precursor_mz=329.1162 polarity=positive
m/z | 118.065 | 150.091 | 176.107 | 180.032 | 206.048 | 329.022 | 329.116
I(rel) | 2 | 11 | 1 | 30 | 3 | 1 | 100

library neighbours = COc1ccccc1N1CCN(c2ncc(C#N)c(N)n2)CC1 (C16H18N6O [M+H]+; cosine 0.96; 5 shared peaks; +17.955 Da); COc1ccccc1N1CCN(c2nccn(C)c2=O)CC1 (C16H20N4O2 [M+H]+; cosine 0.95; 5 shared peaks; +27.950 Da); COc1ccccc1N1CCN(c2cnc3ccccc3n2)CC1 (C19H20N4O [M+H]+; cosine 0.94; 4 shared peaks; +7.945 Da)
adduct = [M+H]+
neutral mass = 328.1091
candidate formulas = C17H17ClN4O (-0.5 ppm), C14H20N2O5S (-1.1 ppm), C16H21ClO5 (+3.6 ppm), C20H15F3O (+4.3 ppm), C13H23F2O3PS (+4.8 ppm); 33 CHNOPSFCl formulas within 5 ppm
formula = C17H17ClN4O
fragments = 180.032 C8H7ClN3+; 150.091 C9H12NO+
smiles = COc1ccccc1N1CCN(c2ncc(C#N)cc2Cl)CC1
instrument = Orbitrap ID-X
collision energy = NCE 20%
